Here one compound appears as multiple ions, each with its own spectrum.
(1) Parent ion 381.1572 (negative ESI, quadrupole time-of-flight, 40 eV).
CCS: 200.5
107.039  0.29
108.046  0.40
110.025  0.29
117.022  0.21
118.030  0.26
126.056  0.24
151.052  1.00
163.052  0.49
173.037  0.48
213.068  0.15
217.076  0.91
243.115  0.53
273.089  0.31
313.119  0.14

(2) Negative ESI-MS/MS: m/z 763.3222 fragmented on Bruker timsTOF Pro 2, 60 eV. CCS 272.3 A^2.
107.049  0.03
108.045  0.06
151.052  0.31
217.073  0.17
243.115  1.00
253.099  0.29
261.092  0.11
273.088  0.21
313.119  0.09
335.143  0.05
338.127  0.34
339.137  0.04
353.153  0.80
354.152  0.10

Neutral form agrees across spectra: 382.1645 from 381.1572 as [M-H]-, 382.1647 from 763.3222 as [2M-H]-.
Q: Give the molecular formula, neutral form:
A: C20H22N4O4
Q: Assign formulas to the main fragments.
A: from the [2M-H]- precursor, 273.088 C14H13N2O4-; 253.099 C15H13N2O2-; 243.115 C14H15N2O2-; 217.073 C10H9N4O2-; 151.052 C7H7N2O2-
Q: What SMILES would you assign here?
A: C#CCCC1(CCNC(=O)c2ccc(N3C(=O)CC(C)(C)C3=O)cc2O)N=N1
